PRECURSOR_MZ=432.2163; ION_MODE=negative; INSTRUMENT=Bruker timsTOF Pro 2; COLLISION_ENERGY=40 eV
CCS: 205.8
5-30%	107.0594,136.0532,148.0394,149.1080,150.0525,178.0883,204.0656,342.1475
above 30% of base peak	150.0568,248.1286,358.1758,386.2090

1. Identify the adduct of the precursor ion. [M+HCOO]-
2. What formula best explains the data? C21H29N3O4
3. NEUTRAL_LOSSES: CH2O2 (formic acid from the adduct) to 386.2090
4. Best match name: (2S,3S)-N-[(4-ethoxy-3-methoxyphenyl)methyl]-2-[1-(propan-2-yl)-1H-pyrazol-5-yl]oxolane-3-carboxamide
5. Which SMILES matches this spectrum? CCOc1ccc(CNC(=O)C2CCOC2c2ccnn2C(C)C)cc1OC
